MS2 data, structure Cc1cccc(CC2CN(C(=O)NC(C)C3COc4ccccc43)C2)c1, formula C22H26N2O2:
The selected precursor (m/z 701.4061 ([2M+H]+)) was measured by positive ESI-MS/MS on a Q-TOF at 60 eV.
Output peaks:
145.1018:100 = C11H13+, 143.0863:50 = C11H11+, 147.0811:31 = C10H11O+, 351.2058:13 = C22H27N2O2+, 91.0544:12 = C7H7+, 162.1288:9 = C11H16N+, 205.1341:6 = C12H17N2O+, 105.0698:4 = C8H9+, 119.0852:4 = C9H11+, 130.0784:4 = C10H10+,
117.0697:3 = C9H9+
Collision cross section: 269.2
